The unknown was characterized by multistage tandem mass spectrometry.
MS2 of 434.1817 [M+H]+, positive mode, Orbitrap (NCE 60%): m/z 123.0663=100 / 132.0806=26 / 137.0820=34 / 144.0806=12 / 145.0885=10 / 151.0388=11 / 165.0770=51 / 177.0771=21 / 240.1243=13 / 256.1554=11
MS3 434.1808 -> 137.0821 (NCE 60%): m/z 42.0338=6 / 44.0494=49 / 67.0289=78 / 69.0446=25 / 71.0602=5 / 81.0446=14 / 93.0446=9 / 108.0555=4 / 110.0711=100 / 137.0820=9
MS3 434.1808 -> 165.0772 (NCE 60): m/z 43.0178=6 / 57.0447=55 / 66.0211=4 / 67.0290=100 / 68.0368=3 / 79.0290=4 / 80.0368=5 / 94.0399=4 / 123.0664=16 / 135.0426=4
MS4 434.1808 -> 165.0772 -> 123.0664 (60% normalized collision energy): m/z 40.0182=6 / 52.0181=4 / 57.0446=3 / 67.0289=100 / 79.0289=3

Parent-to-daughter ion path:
C23H24N5O4+ -(C17H15NO4)-> C6H9N4+
C23H24N5O4+ -(C16H15NO3)-> C7H9N4O+ -(C2H2O)-> C5H7N4+
{"formula": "C23H23N5O4", "smiles": "O=C(COc1ccc2c(c1)OCO2)Nc1cc(N2CCN(c3ccccc3)CC2)ncn1"}
